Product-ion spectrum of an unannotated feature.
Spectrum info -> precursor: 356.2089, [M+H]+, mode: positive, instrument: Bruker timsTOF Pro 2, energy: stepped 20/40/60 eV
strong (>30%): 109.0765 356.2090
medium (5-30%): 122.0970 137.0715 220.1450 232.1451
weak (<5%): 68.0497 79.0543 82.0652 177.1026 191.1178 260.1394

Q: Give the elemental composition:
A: C19H25N5O2
Q: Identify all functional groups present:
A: amide; pyrrolidine; pyrazole
Q: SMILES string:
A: Cc1cc(C)n(CC(=O)N2CC3CCCC3(c3nnc(C4CC4)o3)C2)n1
